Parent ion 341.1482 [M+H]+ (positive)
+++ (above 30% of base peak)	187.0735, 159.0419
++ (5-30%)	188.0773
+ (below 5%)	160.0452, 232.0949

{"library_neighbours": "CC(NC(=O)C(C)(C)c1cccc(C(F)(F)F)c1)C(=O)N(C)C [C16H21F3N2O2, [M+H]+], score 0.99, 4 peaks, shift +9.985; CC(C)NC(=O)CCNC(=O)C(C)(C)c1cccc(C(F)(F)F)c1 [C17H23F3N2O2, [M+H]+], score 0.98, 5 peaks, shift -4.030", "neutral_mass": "340.1399", "formula": "C17H19F3N2O2", "rdbe": "8", "smiles": "C#CCNC(=O)CCNC(=O)C(C)(C)c1cccc(C(F)(F)F)c1", "instrument": "Bruker timsTOF Pro 2", "collision_energy": "40 eV", "ccs": "180.9"}
